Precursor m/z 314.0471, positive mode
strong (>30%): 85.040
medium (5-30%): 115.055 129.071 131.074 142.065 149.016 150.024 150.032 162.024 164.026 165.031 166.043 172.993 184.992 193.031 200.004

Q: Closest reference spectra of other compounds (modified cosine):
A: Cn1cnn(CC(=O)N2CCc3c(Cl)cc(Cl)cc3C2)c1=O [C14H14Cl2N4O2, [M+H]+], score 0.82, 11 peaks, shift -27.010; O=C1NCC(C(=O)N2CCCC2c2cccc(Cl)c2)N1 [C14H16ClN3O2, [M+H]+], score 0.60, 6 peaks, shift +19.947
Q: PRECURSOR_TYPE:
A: [M+H]+
Q: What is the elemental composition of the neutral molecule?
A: C13H13Cl2N3O2
Q: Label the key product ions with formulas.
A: 149.016 C9H6Cl+, 115.055 C9H7+, 85.040 C3H5N2O+
Q: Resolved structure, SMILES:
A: O=C1NCC(C(=O)N2CCc3c(ccc(Cl)c3Cl)C2)N1
Q: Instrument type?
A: Bruker timsTOF Pro 2
Q: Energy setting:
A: 60 eV
Q: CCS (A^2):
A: 174.2
